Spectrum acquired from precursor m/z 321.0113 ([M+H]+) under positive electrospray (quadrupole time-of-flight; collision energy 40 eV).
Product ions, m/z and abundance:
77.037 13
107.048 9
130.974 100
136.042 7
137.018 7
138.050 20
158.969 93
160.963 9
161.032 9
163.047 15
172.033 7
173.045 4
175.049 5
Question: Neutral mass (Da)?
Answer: 320.0038
Question: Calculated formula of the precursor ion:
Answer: C12H9N4O3S2+
Question: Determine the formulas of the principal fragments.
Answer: 130.974 C3H3N2S2+, 77.037 C6H5+
Question: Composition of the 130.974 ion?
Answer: C3H3N2S2+
Question: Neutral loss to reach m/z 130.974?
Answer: C9H6N2O3
Question: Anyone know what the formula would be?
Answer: C12H8N4O3S2
Question: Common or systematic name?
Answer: 3-(1,3-dioxaindan-5-yl)-5-[(1,3,4-thiadiazol-2-ylsulfanyl)methyl]-1,2,4-oxadiazole
Question: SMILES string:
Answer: c1nnc(SCc2nc(-c3ccc4c(c3)OCO4)no2)s1
